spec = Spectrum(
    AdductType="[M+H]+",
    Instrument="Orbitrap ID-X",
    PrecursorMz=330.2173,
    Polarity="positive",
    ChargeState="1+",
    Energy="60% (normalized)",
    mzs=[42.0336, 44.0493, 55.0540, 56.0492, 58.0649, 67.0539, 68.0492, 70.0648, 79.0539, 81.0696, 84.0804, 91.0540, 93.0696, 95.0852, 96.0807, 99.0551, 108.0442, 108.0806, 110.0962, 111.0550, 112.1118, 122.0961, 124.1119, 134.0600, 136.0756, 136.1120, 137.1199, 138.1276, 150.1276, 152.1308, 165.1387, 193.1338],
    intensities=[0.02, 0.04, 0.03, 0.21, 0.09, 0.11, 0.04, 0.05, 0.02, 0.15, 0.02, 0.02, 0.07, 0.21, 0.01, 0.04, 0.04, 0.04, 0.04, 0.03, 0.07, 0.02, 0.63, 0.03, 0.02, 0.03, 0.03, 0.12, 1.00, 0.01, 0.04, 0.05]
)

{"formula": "C19H27N3O2", "smiles": "CCOc1ccc(NC(=O)N2CC(N3CC4CCCC4C3)C2)cc1"}
